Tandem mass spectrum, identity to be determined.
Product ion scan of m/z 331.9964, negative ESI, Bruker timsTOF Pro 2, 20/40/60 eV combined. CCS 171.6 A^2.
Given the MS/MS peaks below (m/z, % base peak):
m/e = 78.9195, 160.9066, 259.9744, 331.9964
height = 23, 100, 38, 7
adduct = [M-H]-
formula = C12H16BrNO3S
smiles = CC(C)CN(CCC(=O)O)C(=O)c1cc(Br)cs1
